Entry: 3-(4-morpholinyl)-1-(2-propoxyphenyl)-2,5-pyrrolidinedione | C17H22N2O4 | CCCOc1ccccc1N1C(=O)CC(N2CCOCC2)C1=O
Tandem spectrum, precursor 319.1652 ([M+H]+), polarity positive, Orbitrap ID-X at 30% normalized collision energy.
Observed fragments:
94.0648 (23), 98.0596 (48), 114.0909 (201), 136.0390 (38), 140.0702 (999), 291.1702 (152)
